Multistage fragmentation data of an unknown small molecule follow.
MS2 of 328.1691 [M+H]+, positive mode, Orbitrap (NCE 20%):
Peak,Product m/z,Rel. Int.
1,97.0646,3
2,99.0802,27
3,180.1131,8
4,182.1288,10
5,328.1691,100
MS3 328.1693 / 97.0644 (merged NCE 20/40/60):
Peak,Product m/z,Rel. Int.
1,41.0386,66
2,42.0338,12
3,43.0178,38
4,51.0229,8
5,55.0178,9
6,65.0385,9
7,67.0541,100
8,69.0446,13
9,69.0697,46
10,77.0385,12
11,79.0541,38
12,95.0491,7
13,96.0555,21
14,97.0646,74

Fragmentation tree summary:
C15H26N3O3S+, minus C9H17N3O2S gives C6H9O+
Q: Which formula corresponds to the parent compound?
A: C15H25N3O3S
Q: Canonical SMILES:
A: O=S(=O)(Nc1cnn(CC2CCOCC2)c1)C1CCCCC1
